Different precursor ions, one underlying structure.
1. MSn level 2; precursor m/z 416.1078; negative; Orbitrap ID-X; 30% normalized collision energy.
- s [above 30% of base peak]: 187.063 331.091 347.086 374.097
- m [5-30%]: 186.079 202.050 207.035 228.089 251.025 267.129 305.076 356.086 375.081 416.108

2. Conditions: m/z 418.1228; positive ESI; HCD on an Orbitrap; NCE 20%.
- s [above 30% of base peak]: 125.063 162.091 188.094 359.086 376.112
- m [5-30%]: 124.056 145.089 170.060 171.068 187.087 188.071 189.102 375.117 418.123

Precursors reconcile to 417.1151 from 416.1078 as [M-H]-, 417.1155 from 418.1228 as [M+H]+.
FORMULA: C20H20FN3O4S
FRAGMENTS: from the [M+H]+ precursor, 376.112 C18H19FN3O3S+; 359.086 C18H16FN2O3S+; 189.102 C11H13N2O+; 188.094 C11H12N2O+; 145.089 C10H11N+
SMILES: CC(=O)Nc1onc(C)c1-c1ccc(C)c(S(=O)(=O)Nc2ccc(F)cc2C)c1
NAME: N-(4-{3-[(4-FLUORO-2-METHYLPHENYL)SULFAMOYL]-4-METHYLPHENYL}-3-METHYL-1,2-OXAZOL-5-YL)ACETAMIDE
